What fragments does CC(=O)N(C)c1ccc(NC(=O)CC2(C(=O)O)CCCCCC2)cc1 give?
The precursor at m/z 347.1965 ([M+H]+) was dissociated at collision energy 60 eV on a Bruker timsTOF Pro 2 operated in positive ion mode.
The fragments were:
Product m/z Abundance
67.055      4.9
69.070      2.4
77.039      2.9
91.055      5.0
93.071      4.0
94.066      6.4
95.086      15.3
106.066     3.1
107.073     2.5
108.069     13.1
121.077     100.0
123.092     9.5
134.048     2.3
149.072     4.0
150.079     2.1
165.103     6.4
CCS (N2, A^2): 196.2
